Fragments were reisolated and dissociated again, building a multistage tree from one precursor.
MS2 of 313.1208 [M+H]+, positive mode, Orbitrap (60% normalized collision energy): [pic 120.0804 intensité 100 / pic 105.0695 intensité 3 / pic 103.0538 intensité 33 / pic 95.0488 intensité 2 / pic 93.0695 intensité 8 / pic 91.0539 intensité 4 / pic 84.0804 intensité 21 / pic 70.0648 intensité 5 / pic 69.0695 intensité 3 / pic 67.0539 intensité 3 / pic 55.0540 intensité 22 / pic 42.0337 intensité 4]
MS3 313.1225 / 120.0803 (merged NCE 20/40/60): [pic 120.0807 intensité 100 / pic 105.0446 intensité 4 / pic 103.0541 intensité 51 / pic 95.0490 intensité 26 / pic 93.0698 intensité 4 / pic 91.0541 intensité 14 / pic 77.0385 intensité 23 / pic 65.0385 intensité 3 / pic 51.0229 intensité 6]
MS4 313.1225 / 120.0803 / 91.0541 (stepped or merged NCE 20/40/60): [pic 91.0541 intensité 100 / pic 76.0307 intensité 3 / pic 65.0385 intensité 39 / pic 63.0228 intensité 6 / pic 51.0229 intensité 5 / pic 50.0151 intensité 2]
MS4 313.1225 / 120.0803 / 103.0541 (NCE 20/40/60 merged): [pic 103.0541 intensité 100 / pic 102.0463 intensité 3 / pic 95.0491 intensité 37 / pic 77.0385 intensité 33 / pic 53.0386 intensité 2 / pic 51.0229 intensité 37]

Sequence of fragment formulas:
C14H21N2O4S+, minus C6H11NO4S gives C8H10N+, minus CH3N gives C7H7+
C14H21N2O4S+, minus C6H11NO4S gives C8H10N+, minus H3N gives C8H7+
1. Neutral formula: C14H20N2O4S
2. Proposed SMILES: CC1CCCN1S(=O)(=O)NC(Cc1ccccc1)C(=O)O
